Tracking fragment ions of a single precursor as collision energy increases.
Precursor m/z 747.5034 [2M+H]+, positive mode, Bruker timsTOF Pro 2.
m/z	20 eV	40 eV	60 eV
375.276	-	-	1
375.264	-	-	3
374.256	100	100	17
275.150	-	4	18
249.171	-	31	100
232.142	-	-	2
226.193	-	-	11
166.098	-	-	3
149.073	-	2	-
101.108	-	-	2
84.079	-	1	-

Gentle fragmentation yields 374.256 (C20H32N5O2+) as the main ion, while stronger fragmentation makes 249.171 (C13H21N4O+) the main ion.
1. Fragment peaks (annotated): 374.256 C20H32N5O2+; 275.150 C14H19N4O2+; 249.171 C13H21N4O+; 226.193 C12H24N3O+
2. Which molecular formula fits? C20H31N5O2
3. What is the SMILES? O=C(NC1CCCCC1)NC1CCN(C(=O)C2CCc3cn[nH]c3C2)CC1
